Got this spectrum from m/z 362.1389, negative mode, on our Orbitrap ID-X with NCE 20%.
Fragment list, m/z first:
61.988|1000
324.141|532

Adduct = [M+Cl]-
Formula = C17H21N5O2
